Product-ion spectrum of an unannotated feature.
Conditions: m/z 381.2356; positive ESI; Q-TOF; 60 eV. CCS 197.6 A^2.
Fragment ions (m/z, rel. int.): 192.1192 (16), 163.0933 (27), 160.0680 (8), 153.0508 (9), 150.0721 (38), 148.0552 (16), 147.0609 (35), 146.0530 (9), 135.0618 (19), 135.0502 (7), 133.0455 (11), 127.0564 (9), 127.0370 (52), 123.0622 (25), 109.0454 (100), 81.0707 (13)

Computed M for [M+H]+: 381.2356 - 1.0073 = 380.2283
Searched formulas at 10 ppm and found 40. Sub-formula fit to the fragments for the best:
C16H36N4O2S2 +0.9 ppm, 89%
C21H30F2N2O2 +2.1 ppm, 98%
C17H26F2N8 +9.1 ppm, 92%
The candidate C21H30F2N2O2 wins on explained fragment intensity; error +2.1 ppm, RDBE 7.
Working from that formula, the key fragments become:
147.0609 C10H8F+, loss of C11H23FN2O2
146.0530 C10H7F+, loss of C11H24FN2O2
127.0370 C7H5F2+, loss of C14H26N2O2
81.0707 C6H9+, loss of C15H22F2N2O2
The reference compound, CCC1(O)CCC(NC(=O)N2CCC(C(F)c3ccccc3F)CC2)CC1, has the formula C21H30F2N2O2.
Stereo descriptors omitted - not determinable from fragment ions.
